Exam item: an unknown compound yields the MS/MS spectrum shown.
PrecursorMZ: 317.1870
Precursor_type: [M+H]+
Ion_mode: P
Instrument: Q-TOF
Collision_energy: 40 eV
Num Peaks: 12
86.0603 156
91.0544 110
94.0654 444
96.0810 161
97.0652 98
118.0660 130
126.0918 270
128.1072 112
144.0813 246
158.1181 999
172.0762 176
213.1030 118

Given [M+H]+, one obtains M = 317.1870 - 1.0073 = 316.1797 Da.
Mass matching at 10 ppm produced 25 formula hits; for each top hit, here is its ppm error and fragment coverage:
C15H25FN2O4 -0.4 ppm, 78%
C18H24N2O3 +3.3 ppm, 100%
C12H25N6O2P +6.5 ppm, 86%
C11H21FN8O2 +8.1 ppm, 86%
The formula C18H24N2O3 best accounts for the observed fragments, at +3.3 ppm and RDBE 8.
Top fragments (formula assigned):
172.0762 C11H10NO+, loss of C7H15NO2
158.1181 C8H16NO2+, loss of C10H9NO
144.0813 C10H10N+, loss of C8H15NO3
126.0918 C7H12NO+, loss of C11H13NO2
94.0654 C6H8N+, loss of C12H17NO3
Substructure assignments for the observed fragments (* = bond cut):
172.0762 *Cc1cc(-c2ccc(C)cc2)no1
158.1181 *CN1CC(OC)CC1COC
Best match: COCC1CC(OC)CN1Cc1cc(-c2ccc(C)cc2)no1 [C18H24N2O3]
